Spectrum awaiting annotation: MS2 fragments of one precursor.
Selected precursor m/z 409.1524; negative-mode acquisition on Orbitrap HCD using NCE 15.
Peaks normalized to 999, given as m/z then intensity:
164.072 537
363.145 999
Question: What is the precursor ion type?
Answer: [M+HCOO]-
Question: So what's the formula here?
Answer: C20H20N4O3
Question: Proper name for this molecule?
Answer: Ethyl 4-((4-pyrazol-1-ylphenyl)methylcarbamoylamino)benzoate
Question: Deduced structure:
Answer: CCOC(=O)c1ccc(NC(=O)NCc2ccc(-n3cccn3)cc2)cc1
